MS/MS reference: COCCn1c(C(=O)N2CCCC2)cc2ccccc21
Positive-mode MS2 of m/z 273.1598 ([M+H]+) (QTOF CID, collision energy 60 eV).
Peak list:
data <- data.frame(mz = c(115.0546, 98.0967, 116.0523, 142.0656, 170.0605, 130.0655, 143.0722, 140.0501, 91.0544, 89.0387, 154.0657, 144.0807, 141.0576, 98.0603, 117.0703, 103.0543, 144.0451),
  intensity = c(999, 326, 310, 241, 221, 156, 125, 125, 120, 110, 90, 73, 55, 52, 33, 33, 30),
  annotation = c("C9H7+", NA, NA, "C10H8N+", "C11H8NO+", "C9H8N+", "C10H9N+", "C10H6N+", NA, NA, "C11H8N+", "C10H10N+", "C10H7N+", "C5H8NO+", NA, NA, "C9H6NO+"))
CCS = 162.2
